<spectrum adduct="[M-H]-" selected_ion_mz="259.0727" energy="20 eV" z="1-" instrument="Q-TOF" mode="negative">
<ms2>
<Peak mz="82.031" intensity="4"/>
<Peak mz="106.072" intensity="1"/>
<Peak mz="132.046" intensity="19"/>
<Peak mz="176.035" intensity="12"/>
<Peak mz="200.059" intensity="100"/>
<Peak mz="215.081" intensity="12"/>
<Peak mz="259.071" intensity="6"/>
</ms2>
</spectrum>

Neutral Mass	260.0797
Formula	C13H12N2O4
Smiles	Cc1cc(C(=O)Nc2ccc(C)c(C(=O)O)c2)on1
